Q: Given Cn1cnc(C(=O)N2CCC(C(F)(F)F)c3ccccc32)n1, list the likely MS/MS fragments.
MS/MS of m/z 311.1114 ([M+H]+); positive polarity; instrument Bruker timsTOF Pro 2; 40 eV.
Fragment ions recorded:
83.024 [5]
110.036 [100]
228.064 [4]
Collision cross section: 158.6
